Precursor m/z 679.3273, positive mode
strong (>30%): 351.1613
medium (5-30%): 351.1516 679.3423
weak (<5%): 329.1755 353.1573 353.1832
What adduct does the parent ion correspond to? [2M+Na]+. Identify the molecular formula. C18H21FN4O. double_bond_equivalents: 10. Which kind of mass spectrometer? Bruker timsTOF Pro 2. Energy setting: 20 eV. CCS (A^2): 266.1.
